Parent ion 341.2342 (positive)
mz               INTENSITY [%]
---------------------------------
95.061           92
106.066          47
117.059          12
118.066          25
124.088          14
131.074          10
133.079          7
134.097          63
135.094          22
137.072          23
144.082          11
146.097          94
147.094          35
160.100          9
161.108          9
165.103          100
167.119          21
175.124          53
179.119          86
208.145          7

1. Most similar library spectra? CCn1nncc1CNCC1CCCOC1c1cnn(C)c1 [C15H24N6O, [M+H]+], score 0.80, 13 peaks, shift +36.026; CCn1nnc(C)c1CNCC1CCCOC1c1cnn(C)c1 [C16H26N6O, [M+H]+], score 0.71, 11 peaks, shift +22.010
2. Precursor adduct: [M+H]+
3. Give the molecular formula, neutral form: C20H28N4O
4. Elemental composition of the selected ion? C20H29N4O+
5. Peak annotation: 179.119 C10H15N2O+; 165.103 C9H13N2O+; 146.097 C10H12N+; 134.097 C9H12N+; 95.061 C5H7N2+
6. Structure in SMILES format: Cn1nccc1C1OCCCC1CNCC1(c2ccccn2)CCC1
7. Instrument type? Bruker timsTOF Pro 2
8. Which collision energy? 40 eV
9. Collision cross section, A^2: 179.8
